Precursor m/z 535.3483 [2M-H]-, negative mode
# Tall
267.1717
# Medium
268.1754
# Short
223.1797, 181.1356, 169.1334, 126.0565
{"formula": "C14H24N2O3", "fragments": "267.1717 C14H23N2O3-", "smiles": "O=C(CN1CCC(C(=O)O)C1)NC1CCCCCC1", "instrument": "Bruker timsTOF Pro 2", "collision_energy": "20/40/60 eV combined", "ccs": "230.2"}
